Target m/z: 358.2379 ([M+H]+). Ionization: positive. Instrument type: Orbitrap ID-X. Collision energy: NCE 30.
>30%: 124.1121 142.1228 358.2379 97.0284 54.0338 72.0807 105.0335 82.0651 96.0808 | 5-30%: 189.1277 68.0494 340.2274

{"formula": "C22H31NO3", "smiles": "CCN(CC)CC#CCOC(=O)C(O)(c1ccccc1)C1CCCCC1", "name": "oxybutynin"}
